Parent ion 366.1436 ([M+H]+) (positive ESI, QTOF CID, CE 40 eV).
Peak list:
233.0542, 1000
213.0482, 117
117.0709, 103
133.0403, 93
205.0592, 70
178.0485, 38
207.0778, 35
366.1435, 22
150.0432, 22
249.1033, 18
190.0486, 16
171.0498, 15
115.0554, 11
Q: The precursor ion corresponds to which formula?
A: C18H19F3N3O2+
Q: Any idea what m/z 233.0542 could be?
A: C9H8F3N2O2+
Q: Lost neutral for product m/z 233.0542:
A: C9H11N
Q: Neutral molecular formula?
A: C18H18F3N3O2
Q: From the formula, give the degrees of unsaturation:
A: 10
Q: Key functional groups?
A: urea, benzene ring, pyridine, trifluoromethyl
Q: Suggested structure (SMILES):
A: O=C(NCc1ccnc(OCC(F)(F)F)c1)NC1Cc2ccccc2C1
